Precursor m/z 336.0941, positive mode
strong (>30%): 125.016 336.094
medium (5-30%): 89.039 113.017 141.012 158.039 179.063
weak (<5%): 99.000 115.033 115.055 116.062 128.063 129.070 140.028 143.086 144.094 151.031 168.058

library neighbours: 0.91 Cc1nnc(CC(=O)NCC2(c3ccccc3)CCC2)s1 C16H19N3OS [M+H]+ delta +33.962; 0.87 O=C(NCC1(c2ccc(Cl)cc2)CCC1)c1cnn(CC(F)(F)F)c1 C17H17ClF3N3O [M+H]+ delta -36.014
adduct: [M+H]+
formula: C16H18ClN3OS
smiles: Cc1nnc(CC(=O)NCC2(c3ccccc3Cl)CCC2)s1
instrument: Bruker timsTOF Pro 2
collision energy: stepped 20/40/60 eV
ccs: 174.8
